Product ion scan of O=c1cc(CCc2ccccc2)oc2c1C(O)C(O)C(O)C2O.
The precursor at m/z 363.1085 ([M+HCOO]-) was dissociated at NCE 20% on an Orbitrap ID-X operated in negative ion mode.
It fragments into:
# 0-5%
299.0914 [C17H15O5-] / 281.0808 [C17H13O4-]
# 5-30%
317.1016 [C17H17O6-]
# 30-100%
44.9977
